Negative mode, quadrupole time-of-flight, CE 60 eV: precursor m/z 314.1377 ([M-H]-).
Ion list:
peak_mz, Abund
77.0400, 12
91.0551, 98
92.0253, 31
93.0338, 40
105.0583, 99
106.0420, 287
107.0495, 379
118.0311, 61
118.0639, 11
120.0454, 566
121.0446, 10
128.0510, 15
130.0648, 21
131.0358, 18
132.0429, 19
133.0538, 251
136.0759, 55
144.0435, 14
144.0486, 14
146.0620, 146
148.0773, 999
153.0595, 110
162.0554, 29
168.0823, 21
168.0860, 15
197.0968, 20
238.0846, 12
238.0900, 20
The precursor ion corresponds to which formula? C16H19F3NO2-
Assign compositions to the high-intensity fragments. 148.0773 C9H10NO-; 136.0759 C8H10NO-; 133.0538 C8H7NO-; 120.0454 C7H6NO-; 107.0495 C7H7O-; 106.0420 C7H6O-; 105.0583 C7H7N-; 91.0551 C7H7-
Q: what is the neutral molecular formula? C16H20F3NO2
Rings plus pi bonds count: 6
Enter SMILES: CN(Cc1cccc(O)c1)C(=O)C1CCCCC1C(F)(F)F
Identity: N-[(3-hydroxyphenyl)methyl]-N-methyl-2-(trifluoromethyl)cyclohexane-1-carboxamide
